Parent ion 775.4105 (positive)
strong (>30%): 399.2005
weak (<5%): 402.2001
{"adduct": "[2M+Na]+", "formula": "C19H28N4O4", "rdbe": "8", "instrument": "Bruker timsTOF Pro 2", "collision_energy": "60 eV", "ccs": "269.9"}
